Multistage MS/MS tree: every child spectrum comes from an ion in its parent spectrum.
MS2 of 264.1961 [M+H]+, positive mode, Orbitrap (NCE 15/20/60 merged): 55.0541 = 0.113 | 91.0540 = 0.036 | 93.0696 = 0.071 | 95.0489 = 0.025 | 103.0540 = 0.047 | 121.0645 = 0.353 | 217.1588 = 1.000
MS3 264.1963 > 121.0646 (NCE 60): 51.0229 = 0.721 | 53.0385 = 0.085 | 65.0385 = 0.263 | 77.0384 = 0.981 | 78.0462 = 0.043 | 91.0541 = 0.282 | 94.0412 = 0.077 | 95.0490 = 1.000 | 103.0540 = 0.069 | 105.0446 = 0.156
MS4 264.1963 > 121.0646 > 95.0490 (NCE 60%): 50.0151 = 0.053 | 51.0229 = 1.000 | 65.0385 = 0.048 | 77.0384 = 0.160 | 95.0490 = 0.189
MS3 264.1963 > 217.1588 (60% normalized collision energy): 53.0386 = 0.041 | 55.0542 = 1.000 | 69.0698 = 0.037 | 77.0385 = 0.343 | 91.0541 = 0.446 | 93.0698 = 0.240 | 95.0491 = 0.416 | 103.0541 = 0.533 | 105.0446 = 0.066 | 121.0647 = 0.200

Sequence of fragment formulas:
C16H26NO2+ -(C8H17NO)-> C8H9O+ -(C2H2)-> C6H7O+
C16H26NO2+ -(CH5NO)-> C15H21O+
1. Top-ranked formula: C16H25NO2
2. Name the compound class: Benzenoids > Phenol ethers
3. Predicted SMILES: NCCC(O)c1cccc(OCC2CCCCC2)c1
4. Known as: Emixustat
